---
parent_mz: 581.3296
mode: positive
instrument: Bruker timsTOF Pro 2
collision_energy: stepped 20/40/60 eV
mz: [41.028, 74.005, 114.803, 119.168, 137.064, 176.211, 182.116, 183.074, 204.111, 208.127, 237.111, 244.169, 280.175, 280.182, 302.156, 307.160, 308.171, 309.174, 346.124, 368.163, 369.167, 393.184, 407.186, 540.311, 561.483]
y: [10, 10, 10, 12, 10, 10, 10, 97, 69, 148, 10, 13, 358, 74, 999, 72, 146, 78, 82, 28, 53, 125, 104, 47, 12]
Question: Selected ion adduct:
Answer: [2M+Na]+
Question: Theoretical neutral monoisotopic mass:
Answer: 279.1695
Question: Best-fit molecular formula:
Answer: C13H21N5O2
Question: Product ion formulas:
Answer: 204.111 C9H15N3NaO+
Question: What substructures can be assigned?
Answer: amide; methoxy; primary amine; piperidine
Question: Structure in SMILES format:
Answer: COCC(N)C(=O)NC1CCCN(c2cccnn2)C1
Question: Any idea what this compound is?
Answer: 2-amino-3-methoxy-N-[1-(pyridazin-3-yl)piperidin-3-yl]propanamide
